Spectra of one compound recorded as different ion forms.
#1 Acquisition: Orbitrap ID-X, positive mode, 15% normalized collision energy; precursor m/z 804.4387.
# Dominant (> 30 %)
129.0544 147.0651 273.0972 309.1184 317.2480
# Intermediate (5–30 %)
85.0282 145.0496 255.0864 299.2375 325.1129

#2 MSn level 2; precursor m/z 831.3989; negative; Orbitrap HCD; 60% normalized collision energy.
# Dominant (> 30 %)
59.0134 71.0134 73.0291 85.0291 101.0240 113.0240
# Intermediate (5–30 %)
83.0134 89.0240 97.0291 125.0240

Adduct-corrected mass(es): 786.4049 from 804.4387 as [M+NH4]+, 786.4007 from 831.3989 as [M+HCOO]-.
Formula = C39H62O16
Fragments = from the [M+NH4]+ precursor, 317.2480 C21H33O2+, 309.1184 C12H21O9+, 273.0972 C12H17O7+, 147.0651 C6H11O4+, 129.0544 C6H9O3+
Class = Lipids and lipid-like molecules > Steroids and steroid derivatives > Steroidal glycosides
Smiles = OC1C(C)OC(OC2C(CO)OC(OC3CCC4(C)C(CCC5C6CC=C(C(C)=O)C6(C)CCC54)C3)C(OC3OC(CO)C(O)C(O)C3O)C2O)C(O)C1O
